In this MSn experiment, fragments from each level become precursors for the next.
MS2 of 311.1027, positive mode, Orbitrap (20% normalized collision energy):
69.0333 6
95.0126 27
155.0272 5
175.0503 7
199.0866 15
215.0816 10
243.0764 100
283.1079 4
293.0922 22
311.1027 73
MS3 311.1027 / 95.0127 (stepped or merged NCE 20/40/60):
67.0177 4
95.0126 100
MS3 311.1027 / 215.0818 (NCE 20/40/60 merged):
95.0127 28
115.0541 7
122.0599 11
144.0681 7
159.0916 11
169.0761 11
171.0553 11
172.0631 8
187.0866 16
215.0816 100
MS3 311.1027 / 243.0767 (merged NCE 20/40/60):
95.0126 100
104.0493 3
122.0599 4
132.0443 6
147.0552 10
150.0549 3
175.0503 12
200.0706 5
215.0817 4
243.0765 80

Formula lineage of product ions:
C17H15N2O4+, minus C12H12N2O2 gives C5H3O2+
C17H15N2O4+, minus C5H4O2 gives C12H11N2O2+
C17H15N2O4+, minus C4H4O gives C13H11N2O3+
- Name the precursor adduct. [M+H]+
- Which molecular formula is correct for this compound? C17H14N2O4
- Proposed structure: c1cc(NC(=O)c2ccco2)cc(NC(=O)c2ccco2)c1C
